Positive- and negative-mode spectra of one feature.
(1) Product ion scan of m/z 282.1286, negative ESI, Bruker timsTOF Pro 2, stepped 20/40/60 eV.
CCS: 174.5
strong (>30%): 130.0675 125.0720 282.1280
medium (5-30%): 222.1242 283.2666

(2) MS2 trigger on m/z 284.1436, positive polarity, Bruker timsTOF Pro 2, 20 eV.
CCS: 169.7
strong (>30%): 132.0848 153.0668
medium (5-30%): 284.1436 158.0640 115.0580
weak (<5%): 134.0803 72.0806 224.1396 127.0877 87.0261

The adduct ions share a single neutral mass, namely 283.1359 from 282.1286 as [M-H]-; 283.1363 from 284.1436 as [M+H]+.
Best-fit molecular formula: C13H21N3O2S
Write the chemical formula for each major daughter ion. from the [M+H]+ precursor, 158.0640 C7H12NOS+, 153.0668 C7H9N2O2+, 132.0848 C6H14NS+, 115.0580 C6H11S+, 72.0806 C4H10N+
Resolved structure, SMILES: CC(C)c1cc(NC(=O)N2CCSC(C)(C)C2)no1
